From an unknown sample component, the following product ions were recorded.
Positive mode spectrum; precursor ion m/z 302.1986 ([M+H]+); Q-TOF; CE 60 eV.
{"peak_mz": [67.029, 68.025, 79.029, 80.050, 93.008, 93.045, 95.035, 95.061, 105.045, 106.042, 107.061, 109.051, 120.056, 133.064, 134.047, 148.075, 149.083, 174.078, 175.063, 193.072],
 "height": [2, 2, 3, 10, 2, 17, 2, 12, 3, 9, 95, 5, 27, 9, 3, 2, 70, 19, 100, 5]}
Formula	C16H23N5O
Groups	amide, pyrimidine
Smiles	Cc1cc(C)n2nc(C(=O)NCCCC3CCCC3)nc2n1
